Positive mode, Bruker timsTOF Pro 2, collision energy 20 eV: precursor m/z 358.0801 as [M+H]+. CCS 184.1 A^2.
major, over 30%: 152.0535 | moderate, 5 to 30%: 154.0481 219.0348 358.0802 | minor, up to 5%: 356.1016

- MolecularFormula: C16H15N5OS2
- Top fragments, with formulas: 219.0348 C9H7N4OS+; 152.0535 C8H10NS+
- What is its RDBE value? 12
- Assigned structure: Cn1c(=O)c2sccc2n2c(CN3CCc4sccc4C3)nnc12
